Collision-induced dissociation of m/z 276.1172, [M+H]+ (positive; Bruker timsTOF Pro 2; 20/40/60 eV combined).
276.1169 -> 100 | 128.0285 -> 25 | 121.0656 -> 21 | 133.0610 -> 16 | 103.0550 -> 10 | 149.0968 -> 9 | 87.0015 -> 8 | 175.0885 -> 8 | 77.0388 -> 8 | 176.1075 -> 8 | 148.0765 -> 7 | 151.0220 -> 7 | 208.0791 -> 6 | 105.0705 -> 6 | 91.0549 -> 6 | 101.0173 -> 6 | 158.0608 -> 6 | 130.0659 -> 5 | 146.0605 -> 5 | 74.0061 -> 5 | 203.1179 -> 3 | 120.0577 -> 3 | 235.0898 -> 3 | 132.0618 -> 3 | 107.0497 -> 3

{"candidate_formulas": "C8H16F3N3O4 (+2.3 ppm), C14H17N3OS (+2.5 ppm), C11H15F2N3O3 (+6.5 ppm), C15H18NO2P (+8.8 ppm); 26 CHNOPSFCl formulas within 10 ppm", "formula": "C14H17N3OS", "fragments": "128.0285 C4H6N3S+; 121.0656 C8H9O+; 103.0550 C8H7+", "diagnostic_ions": "91.0549 = benzyl/tropylium; 77.0388 = phenyl", "smiles": "CCOc1ccc2c(c1)CN(c1nc(C)ns1)CC2"}
